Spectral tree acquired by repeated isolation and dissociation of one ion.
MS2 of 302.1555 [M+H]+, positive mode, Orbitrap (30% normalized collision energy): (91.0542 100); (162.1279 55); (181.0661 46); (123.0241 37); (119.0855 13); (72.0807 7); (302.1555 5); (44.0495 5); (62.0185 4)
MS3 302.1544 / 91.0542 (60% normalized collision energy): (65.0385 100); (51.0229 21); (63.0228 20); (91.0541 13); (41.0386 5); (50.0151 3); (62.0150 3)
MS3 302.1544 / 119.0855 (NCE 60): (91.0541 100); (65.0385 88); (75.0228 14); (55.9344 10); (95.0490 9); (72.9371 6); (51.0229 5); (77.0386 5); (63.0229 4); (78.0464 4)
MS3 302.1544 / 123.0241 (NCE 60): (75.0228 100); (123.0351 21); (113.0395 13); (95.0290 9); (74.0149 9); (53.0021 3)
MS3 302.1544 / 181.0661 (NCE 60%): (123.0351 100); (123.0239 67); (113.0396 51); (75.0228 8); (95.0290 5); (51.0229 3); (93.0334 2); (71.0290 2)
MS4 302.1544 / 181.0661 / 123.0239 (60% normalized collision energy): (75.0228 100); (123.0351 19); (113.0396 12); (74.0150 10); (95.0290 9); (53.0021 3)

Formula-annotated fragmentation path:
C18H21FNO2+, minus C11H14FNO2 gives C7H7+
C18H21FNO2+, minus C9H10FNO2 gives C9H11+
C18H21FNO2+, minus C11H17NO gives C7H4FO+
C18H21FNO2+, minus C8H11N gives C10H10FO2+, minus C3H6O gives C7H4FO+
formula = C18H20FNO2
name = 1-[benzyl(methyl)amino]propan-2-yl 4-fluorobenzoate
smiles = CC(CN(C)Cc1ccccc1)OC(=O)c1ccc(F)cc1
